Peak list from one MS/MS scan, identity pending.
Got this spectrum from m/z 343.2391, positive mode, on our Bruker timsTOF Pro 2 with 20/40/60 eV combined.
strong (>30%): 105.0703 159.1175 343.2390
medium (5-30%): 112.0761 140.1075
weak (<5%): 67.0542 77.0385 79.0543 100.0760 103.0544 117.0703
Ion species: [M+H]+
MolecularFormula: C21H30N2O2
Enter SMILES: Cc1ccccc1C1(C(=O)NCC2(N3CCOCC3)CC2)CCCC1
